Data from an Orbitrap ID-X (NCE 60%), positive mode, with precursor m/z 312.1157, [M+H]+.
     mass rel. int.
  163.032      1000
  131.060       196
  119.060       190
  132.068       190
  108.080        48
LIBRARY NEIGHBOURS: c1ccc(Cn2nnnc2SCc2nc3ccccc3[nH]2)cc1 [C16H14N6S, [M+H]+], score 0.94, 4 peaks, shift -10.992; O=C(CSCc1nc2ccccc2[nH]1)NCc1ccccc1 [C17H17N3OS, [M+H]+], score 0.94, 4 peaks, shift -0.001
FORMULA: C17H17N3OS
FRAGMENTS: 163.032 C8H7N2S+; 132.068 C8H8N2+; 131.060 C8H7N2+; 119.060 C7H7N2+; 108.080 C7H10N+
SMILES: n1c(CSCC(=O)Nc2ccc(C)cc2)[nH]c2ccccc12
